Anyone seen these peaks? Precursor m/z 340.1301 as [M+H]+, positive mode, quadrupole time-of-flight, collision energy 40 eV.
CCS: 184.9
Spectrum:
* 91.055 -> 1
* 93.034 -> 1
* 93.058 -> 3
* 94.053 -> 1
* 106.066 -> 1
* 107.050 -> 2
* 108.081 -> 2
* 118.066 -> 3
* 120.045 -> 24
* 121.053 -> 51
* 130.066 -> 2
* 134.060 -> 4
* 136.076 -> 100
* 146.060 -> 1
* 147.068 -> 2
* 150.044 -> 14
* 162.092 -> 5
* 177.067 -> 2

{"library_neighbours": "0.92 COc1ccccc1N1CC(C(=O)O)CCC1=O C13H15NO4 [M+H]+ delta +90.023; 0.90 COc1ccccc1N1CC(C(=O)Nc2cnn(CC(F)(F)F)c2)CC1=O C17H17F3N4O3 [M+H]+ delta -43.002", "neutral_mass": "339.1219", "formula": "C18H17N3O4", "smiles": "COc1ccccc1N1CCC(Nc2ccc3oc(=O)[nH]c3c2)C1=O", "name": "5-{[1-(2-methoxyphenyl)-2-oxopyrrolidin-3-yl]amino}-2,3-dihydro-1,3-benzoxazol-2-one"}
